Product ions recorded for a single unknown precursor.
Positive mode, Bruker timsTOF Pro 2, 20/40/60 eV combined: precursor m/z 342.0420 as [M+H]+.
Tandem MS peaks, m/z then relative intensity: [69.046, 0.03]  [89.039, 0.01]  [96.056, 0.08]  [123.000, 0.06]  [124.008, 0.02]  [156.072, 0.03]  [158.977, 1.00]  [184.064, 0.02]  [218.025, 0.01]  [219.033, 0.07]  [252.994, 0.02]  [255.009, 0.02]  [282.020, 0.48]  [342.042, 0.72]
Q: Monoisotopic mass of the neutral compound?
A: 341.0334
Q: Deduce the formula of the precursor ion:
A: C14H14Cl2N3O3+
Q: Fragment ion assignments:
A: 282.020 C12H10Cl2N3O+; 158.977 C7H5Cl2+; 123.000 C7H4Cl+; 96.056 C4H6N3+
Q: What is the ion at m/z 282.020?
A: C12H10Cl2N3O+
Q: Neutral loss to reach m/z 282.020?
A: C2H4O2
Q: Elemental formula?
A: C14H13Cl2N3O3
Q: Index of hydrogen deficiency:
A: 9
Q: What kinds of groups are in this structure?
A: ester; amide; methoxy; benzene ring; pyrazole; aryl chloride
Q: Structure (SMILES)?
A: COC(=O)Cn1cc(NC(=O)Cc2cccc(Cl)c2Cl)cn1
Q: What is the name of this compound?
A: methyl 2-{4-[2-(2,3-dichlorophenyl)acetamido]-1H-pyrazol-1-yl}acetate
